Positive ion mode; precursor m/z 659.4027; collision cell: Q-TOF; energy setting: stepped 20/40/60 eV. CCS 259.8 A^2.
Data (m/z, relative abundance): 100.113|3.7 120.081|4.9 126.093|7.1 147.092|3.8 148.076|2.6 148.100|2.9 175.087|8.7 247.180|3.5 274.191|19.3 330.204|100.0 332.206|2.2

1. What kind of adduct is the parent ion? [2M+H]+
2. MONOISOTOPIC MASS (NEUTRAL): 329.1964
3. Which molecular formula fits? C16H23N7O
4. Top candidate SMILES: O=C(C1CCCN(c2ccc3nnnn3n2)C1)N1CCCCCC1
